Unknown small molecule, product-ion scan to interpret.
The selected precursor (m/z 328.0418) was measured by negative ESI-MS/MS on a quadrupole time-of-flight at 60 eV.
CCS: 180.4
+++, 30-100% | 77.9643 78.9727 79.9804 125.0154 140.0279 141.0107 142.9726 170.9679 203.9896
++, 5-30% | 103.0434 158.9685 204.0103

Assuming [M-H]-, subtracting the adduct gives 328.0418 + 1.0073 = 329.0491 Da for the neutral.
For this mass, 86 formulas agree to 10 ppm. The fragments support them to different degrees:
C14H16ClNO4S +0.7 ppm, 88%
C9H13F2N3O6S -0.7 ppm, 88%
C13H16NO5PS +1.2 ppm, 88%
C10H14F3N3O2S2 +3.4 ppm, 88%
C14H16ClNO4S and C9H13F2N3O6S explain the fragments about equally well. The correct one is C14H16ClNO4S (+0.7 ppm, RDBE 7).
Fragment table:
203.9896 C7H7ClNO2S-, loss of C7H8O2
170.9679 C7H4ClOS-, loss of C7H11NO3
142.9726 C6H4ClS-, loss of C8H11NO4
125.0154 C7H6Cl-, loss of C7H9NO4S
79.9804 H2NO2S-, loss of C14H13ClO2
78.9727 HNO2S-, loss of C14H14ClO2
77.9643 NO2S-, loss of C14H15ClO2
Identified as rac-(1R,4S,5S)-2-(4-chloro-2-methylbenzenesulfonyl)-5-methyl-2-azabicyclo[2.1.1]hexane-1-carboxylic acid (C14H16ClNO4S); SMILES: Cc1cc(Cl)ccc1S(=O)(=O)N1CC2CC1(C(=O)O)C2C
